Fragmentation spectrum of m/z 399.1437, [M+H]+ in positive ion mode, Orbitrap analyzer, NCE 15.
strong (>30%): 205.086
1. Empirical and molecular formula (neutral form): C22H22O7
2. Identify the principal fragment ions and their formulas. 205.086 C12H13O3+
3. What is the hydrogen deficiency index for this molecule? 12
4. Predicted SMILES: CCOc1ccc(C(=O)CCC(=O)OCC(=O)c2ccc3c(c2)OCCO3)cc1
5. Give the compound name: 2-(2,3-dihydro-1,4-benzodioxin-6-yl)-2-oxoethyl 4-(4-ethoxyphenyl)-4-oxobutanoate
